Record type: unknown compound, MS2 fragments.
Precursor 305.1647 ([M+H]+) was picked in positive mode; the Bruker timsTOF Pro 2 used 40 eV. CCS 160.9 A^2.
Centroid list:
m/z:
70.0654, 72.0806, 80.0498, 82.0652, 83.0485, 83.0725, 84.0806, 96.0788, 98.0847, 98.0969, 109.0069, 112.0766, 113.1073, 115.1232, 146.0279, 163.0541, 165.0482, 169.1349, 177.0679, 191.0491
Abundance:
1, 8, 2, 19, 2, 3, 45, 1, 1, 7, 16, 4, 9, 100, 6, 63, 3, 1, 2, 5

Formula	C12H24N4O3S
Smiles	CC1CN(C)CCN1C(=O)C1CCN(S(N)(=O)=O)CC1
